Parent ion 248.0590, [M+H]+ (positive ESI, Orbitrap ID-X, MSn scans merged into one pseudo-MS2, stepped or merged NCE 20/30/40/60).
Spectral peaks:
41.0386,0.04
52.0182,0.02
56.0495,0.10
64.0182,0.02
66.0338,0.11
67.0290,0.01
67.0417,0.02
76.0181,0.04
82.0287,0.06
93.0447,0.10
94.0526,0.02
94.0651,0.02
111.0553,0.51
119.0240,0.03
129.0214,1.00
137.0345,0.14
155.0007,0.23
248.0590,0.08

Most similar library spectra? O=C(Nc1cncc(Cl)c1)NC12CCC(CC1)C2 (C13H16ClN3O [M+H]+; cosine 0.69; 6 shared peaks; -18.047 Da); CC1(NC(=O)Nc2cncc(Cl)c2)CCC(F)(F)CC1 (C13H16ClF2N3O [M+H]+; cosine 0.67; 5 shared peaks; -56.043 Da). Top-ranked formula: C12H10ClN3O. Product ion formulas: 155.0007 C6H4ClN2O+, 129.0214 C5H6ClN2+, 93.0447 C5H5N2+. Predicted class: Pyridines and derivatives / Halopyridines. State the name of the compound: Forchlorfenuron. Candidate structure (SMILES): O=C(Nc1ccccc1)Nc1ccnc(Cl)c1.
